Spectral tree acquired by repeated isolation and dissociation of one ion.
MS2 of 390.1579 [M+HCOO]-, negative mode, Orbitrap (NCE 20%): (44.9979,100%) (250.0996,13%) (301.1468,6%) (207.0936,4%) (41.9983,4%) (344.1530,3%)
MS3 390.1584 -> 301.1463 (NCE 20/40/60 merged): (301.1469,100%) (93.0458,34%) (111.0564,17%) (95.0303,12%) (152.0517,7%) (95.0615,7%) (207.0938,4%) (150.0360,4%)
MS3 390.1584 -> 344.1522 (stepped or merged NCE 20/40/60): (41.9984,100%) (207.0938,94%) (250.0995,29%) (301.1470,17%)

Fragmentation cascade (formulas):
C18H21FN5O4- -(CH2O2)-> C17H19FN5O2-
Elemental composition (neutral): C17H20FN5O2. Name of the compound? 4-(3-fluorobenzoyl)-N-[(3-methyl-1H-pyrazol-4-yl)methyl]piperazine-1-carboxamide. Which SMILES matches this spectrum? Cc1[nH]ncc1CNC(=O)N1CCN(C(=O)c2cccc(F)c2)CC1.
